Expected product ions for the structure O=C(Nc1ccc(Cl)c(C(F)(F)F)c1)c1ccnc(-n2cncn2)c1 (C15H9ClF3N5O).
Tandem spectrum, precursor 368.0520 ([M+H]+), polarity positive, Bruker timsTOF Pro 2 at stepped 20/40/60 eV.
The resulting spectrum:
strong (>30%): 321.0354 341.0408 368.0527 [C15H10ClF3N5O+]
medium (5-30%): 78.0341 [C5H4N+] 91.0300 118.0408 119.0487 146.0356 176.0081 193.9984 [C7H4ClF3N+] 236.0553 263.0425 [C13H6F3N2O+] 299.0199 [C13H7ClF3N2O+] 301.0273
